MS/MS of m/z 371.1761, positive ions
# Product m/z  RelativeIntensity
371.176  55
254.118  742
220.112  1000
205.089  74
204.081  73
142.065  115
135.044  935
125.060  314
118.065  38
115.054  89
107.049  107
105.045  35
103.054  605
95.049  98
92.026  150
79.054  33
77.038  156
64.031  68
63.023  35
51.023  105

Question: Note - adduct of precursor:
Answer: [M+H]+
Question: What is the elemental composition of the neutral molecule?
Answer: C24H22N2O2
Question: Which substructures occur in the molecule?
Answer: amide; methoxy; benzene ring; indole
Question: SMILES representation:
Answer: C(CNC(=O)c1cccc(OC)c1)(c1ccccc1)c1c[nH]c2ccccc12
Question: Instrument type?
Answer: Orbitrap ID-X, MSn scans merged into one pseudo-MS2
Question: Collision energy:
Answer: stepped or merged NCE 15/20/40/60
